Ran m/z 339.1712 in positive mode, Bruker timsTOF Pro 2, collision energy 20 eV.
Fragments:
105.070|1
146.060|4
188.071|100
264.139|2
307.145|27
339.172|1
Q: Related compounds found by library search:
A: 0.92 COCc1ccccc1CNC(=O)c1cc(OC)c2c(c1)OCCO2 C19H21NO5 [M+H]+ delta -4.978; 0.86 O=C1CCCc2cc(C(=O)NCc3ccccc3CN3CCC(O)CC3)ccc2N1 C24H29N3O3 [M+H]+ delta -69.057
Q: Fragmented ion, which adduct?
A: [M+H]+
Q: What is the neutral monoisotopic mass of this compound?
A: 338.1630
Q: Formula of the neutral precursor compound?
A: C20H22N2O3
Q: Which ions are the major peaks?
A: 307.145 C19H19N2O2+, 188.071 C11H10NO2+, 146.060 C9H8NO+
Q: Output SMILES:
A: COCc1ccccc1CNC(=O)c1ccc2c(c1)CCN2C(C)=O
